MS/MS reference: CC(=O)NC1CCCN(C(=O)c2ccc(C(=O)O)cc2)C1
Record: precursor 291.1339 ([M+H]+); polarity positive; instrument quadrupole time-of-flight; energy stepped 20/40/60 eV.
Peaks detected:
strong [above 30% of base peak] | 149.025 232.098 291.135
medium [5-30%] | 249.124 121.029 84.081 273.124 250.120
weak [below 5%] | 93.034 126.092 125.108
